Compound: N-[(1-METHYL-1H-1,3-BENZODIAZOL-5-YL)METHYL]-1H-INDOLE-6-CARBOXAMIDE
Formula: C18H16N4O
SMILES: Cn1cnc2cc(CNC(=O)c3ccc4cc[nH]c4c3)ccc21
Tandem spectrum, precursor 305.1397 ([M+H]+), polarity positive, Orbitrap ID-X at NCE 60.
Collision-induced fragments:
mz;RA;annotation
118.065;3;C8H8N+
131.060;2;C8H7N2+
144.044;6;C9H6NO+
145.076;100;C9H9N2+
146.083;8;C9H10N2+
